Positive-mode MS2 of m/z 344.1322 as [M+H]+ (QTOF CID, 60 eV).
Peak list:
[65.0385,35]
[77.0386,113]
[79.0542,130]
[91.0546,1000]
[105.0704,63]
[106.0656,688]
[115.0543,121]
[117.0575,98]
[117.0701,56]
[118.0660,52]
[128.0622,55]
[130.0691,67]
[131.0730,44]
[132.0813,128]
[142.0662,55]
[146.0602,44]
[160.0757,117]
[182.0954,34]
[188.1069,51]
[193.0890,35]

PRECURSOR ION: C19H22NO3S+
FRAGMENTS: 160.0757 C10H10NO+; 142.0662 C10H8N+; 132.0813 C9H10N+; 117.0575 C8H7N+; 106.0656 C7H8N+; 91.0546 C7H7+; 79.0542 C6H7+; 77.0386 C6H5+
FORMULA: C19H21NO3S
RDBE: 10
SMILES: O=C(Nc1cccc(CS(=O)(=O)Cc2ccccc2)c1)C1CCC1
